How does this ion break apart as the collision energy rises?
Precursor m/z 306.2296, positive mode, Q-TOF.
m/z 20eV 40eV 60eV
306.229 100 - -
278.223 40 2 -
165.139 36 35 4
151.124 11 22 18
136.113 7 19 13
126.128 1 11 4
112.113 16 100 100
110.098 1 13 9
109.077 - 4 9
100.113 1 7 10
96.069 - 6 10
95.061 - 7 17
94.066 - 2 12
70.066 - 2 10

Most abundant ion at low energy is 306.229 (C16H28N5O+); at high energy it is 112.113 (C7H14N+).
ADDUCT	[M+H]+
FRAGMENTS	112.113 C7H14N+; 110.098 C7H12N+; 100.113 C6H14N+; 94.066 C6H8N+
FORMULA	C16H27N5O
SMILES	C1CCC1CNC(=O)Cn1cc(CN2CCC(C)CC2)nn1
